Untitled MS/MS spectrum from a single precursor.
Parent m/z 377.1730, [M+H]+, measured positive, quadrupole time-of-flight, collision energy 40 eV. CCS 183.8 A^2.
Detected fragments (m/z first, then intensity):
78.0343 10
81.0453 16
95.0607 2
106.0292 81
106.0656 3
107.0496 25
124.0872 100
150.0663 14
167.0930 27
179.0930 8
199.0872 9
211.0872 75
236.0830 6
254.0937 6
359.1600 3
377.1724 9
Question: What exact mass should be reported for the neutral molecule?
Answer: 376.1648
Question: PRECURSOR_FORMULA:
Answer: C20H21N6O2+
Question: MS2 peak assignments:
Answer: 211.0872 C13H11N2O+, 167.0930 C7H11N4O+, 124.0872 C6H10N3+, 106.0292 C6H4NO+, 81.0453 C4H5N2+
Question: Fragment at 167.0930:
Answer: C7H11N4O+
Question: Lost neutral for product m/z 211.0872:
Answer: C7H10N4O
Question: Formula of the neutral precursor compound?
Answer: C20H20N6O2
Question: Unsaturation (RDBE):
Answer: 14
Question: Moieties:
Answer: amide, urea, benzene ring, pyridine, imidazole
Question: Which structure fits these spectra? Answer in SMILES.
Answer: O=C(Nc1ccc(CNC(=O)N2CCn3cncc3C2)cc1)c1cccnc1
